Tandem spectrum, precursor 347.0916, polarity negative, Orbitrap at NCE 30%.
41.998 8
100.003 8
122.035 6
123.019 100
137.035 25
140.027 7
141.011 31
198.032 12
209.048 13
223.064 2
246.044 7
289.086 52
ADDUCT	[M-H]-
NEUTRAL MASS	348.0989
FORMULA	C16H17ClN4O3
DIAGNOSTIC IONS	41.998 = cyanate
SMILES	c1(C)cc(OCC(=O)NCCNC(=O)c2cnccn2)ccc1Cl
